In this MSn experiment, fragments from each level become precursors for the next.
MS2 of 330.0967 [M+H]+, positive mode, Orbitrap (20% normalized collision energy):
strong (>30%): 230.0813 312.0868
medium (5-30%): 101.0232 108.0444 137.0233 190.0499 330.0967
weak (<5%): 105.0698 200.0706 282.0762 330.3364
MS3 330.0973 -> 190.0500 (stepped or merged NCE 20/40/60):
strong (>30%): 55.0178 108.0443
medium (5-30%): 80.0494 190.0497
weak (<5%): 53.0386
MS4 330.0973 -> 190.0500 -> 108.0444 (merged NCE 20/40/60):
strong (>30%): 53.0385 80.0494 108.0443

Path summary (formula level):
C17H16NO6+ -(C7H8O3)-> C10H8NO3+ -(C4H2O2)-> C6H6NO+
{"formula": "C17H15NO6", "smiles": "O=C(O)CCC(=O)Nc1ccc(Oc2ccc3c(c2)OCO3)cc1"}
